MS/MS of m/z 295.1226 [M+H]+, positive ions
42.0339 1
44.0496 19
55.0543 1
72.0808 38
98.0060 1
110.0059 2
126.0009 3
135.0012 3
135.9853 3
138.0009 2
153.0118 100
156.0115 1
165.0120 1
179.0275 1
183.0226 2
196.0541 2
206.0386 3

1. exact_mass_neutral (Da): 294.1150
2. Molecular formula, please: C13H18N4O2S
3. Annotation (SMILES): C(N)(CCC)C(=O)N(C)Cc1nc(=O)c2sccc2[nH]1
4. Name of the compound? 2-amino-N-methyl-N-({4-oxo-3H,4H-thieno[3,2-d]pyrimidin-2-yl}methyl)pentanamide
5. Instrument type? Orbitrap ID-X
6. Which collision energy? 60% (normalized)
